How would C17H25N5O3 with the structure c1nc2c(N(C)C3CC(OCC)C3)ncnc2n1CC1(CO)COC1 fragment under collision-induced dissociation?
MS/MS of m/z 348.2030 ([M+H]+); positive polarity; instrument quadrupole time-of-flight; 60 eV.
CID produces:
strong (>30%): 150.0777 202.1084
medium (5-30%): 94.0405 119.0361 120.0446 123.0678 133.0495 135.0672 146.0712 148.0620 151.0749 159.0678 160.0730 161.0823 162.0771 172.0624 173.0817 186.0784 187.0867 242.1048
CCS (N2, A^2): 189.3
